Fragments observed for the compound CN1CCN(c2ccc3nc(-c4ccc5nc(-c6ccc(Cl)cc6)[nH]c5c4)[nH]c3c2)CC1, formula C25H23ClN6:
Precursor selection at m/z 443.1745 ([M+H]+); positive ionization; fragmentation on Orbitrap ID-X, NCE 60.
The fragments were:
386.1183 [100] [C22H17ClN5+]  58.0650 [85] [C3H8N+]  131.0603 [72]  443.1760 [65] [C25H24ClN6+]  133.0760 [60]  70.0649 [54] [C4H8N+]  358.0877 [54] [C20H13ClN5+]  372.1020 [53] [C21H15ClN5+]  72.0806 [47] [C4H10N+]  384.1026 [44] [C22H15ClN5+]  344.0834 [42] [C20H13ClN4+]  106.0649 [41]  167.1180 [39]  104.0493 [20]  139.1230 [18]  56.0493 [16] [C3H6N+]  345.0909 [14] [C20H14ClN4+]  357.0909 [14] [C21H14ClN4+]  42.0338 [13] [C2H4N+]
